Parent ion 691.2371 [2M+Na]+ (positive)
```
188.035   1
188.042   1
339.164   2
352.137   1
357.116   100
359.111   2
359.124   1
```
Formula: C16H16F2N4O2
Precursor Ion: C32H32F4N8NaO4+
Instrument: Bruker timsTOF Pro 2
Collision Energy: 20/40/60 eV combined
Ccs: 263.5
